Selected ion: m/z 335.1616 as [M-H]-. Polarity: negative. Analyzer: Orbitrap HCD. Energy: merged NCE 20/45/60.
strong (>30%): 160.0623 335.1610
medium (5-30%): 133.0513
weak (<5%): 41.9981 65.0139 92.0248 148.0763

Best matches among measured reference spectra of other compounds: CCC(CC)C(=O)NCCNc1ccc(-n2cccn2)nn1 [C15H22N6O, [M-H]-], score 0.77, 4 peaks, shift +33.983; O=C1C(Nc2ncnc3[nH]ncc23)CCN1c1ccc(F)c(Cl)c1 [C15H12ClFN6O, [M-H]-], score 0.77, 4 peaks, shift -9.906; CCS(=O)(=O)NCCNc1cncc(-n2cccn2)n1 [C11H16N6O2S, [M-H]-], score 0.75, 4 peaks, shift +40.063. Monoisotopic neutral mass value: 336.1699. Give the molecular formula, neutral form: C18H20N6O. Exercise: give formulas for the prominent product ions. 160.0623 C7H6N5-; 133.0513 C6H5N4-; 65.0139 C3HN2-. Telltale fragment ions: 41.9981 = cyanate. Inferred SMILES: CCc1ccc(C(=O)NCCNc2cc(-n3cccn3)ncn2)cc1.
